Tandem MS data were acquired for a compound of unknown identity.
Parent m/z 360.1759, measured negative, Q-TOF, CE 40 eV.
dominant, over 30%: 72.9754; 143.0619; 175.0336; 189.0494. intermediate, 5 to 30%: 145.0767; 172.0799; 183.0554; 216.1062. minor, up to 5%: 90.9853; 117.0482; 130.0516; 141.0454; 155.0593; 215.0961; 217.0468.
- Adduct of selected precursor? [M-H]-
- Formula: C19H27N3O2S
- Enter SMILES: CC(SCC(=O)N(CCO)C1CCCCC1)c1nc2ccccc2[nH]1
